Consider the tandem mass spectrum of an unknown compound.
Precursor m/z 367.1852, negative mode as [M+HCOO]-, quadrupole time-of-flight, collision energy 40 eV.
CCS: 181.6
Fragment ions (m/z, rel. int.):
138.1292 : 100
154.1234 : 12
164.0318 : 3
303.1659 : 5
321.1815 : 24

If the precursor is [M+HCOO]-, then M = 367.1852 - 44.9982 = 322.1870 Da.
Even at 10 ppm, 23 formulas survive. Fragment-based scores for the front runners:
C15H25F3N2O2 +0.6 ppm, 98%
C13H22N8O2 +1.3 ppm, 100%
C10H23FN8O3 -2.2 ppm, 100%
C12H26N4O6 +5.5 ppm, 100%
C17H26N2O4 -7.0 ppm, 100%
While C15H25F3N2O2 and C13H22N8O2 explain an equal share of the peaks, the assignment goes to C15H25F3N2O2 (+0.6 ppm, RDBE 3).
Taking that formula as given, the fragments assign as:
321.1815 C15H24F3N2O2-, loss of formic acid from the adduct (CH2O2)
154.1234 C9H16NO-, loss of C7H10F3NO3
138.1292 C9H16N-, loss of C7H10F3NO4
Substructures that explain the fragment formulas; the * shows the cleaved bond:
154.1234 *N1CCC(C(C)(C)C)C(O)C1
138.1292 *C1CN(*)CCC1C(C)(C)C
The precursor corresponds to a C15H25F3N2O2 species with structure C1(O)CN(C(=O)NCC2(C(F)(F)F)CC2)CCC1C(C)(C)C.
